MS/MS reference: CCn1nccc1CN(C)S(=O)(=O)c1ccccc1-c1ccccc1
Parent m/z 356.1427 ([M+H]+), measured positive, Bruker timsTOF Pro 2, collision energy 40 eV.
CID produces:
short, 0-5% | 83.061,94.066,97.077,152.062,166.078,356.143
medium, 5-30% | 138.103,168.058,200.030
tall, 30-100% | 81.046,95.061,109.077,110.076,124.088,153.071,217.033
